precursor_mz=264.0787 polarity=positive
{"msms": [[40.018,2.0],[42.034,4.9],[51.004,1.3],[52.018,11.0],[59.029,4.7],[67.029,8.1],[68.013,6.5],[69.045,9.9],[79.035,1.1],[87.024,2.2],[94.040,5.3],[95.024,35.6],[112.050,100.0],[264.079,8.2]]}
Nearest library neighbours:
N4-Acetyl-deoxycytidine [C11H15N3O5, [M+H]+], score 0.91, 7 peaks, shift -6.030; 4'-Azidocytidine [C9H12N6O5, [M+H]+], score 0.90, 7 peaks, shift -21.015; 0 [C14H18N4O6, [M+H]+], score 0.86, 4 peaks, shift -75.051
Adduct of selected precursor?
[M+H]+
Composition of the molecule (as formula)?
C9H11F2N3O4
Determine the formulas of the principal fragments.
112.050 C4H6N3O+; 95.024 C4H3N2O+; 94.040 C4H4N3+; 69.045 C3H5N2+; 67.029 C3H3N2+; 59.029 C3H4F+
What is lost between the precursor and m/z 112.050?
C5H6F2O3
Class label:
Nucleosides, nucleotides, and analogues > Pyrimidine nucleosides > Pyrimidine 2-deoxyribonucleosides
Record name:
gemcitabine
Structure, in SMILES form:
C1(O)C(CO)OC(n2ccc(N)nc2=O)C1(F)F
Which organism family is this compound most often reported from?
Trichocomaceae
Instrument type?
Orbitrap ID-X, MSn scans merged into one pseudo-MS2
Energy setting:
merged NCE 20/30/40/60
